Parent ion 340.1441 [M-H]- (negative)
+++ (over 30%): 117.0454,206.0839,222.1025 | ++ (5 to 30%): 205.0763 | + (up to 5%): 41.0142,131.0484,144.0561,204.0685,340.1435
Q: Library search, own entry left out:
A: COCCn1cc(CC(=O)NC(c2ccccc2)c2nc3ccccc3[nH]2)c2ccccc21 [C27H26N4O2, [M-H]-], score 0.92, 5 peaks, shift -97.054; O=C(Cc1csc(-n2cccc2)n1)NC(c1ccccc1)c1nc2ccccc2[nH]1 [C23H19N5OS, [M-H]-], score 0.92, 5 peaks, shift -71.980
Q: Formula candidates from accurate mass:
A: C12H25F2N5S2 (-1.7 ppm), C14H20F5N3O (-3.7 ppm), C22H19N3O (-4.2 ppm); 20 CHNOPSFCl formulas within 5 ppm
Q: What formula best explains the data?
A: C22H19N3O
Q: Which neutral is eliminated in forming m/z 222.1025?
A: C8H6O
Q: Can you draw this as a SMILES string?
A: O=C(Cc1ccccc1)NC(c1ccccc1)c1nc2ccccc2[nH]1
Q: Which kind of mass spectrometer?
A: Orbitrap ID-X, MSn scans merged into one pseudo-MS2
Q: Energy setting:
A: stepped or merged NCE 20/30/40/60
